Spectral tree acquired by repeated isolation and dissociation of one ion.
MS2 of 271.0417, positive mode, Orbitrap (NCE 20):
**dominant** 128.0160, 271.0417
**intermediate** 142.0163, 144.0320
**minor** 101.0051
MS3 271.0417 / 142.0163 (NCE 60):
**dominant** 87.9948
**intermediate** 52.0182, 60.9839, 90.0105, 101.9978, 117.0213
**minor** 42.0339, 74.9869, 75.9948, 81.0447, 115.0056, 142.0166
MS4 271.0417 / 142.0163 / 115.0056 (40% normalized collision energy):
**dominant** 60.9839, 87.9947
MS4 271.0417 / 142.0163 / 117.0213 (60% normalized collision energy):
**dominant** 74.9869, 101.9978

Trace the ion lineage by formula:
C10H12ClN4OS+, minus C5H7NOS gives C5H5ClN3+, minus CHN gives C4H4ClN2+
Q: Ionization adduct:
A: [M+H]+
Q: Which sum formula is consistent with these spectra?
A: C10H11ClN4OS
Q: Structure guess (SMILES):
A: COc1nscc1CN(C)c1ncncc1Cl
